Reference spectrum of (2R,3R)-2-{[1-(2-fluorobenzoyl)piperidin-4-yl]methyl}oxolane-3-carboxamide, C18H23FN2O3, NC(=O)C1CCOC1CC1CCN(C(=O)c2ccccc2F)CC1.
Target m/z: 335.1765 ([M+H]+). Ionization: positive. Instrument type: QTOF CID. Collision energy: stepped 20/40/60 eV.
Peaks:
75.023 (Intensität 2) C6H3+
95.029 (Intensität 17) C6H4F+
123.025 (Intensität 100) C7H4FO+
195.150 (Intensität 5) C11H19N2O+
250.125 (Intensität 4) C14H17FNO2+
317.166 (Intensität 3) C18H22FN2O2+
318.151 (Intensität 37) C18H21FNO3+
335.177 (Intensität 83) C18H24FN2O3+
Collision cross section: 174.9
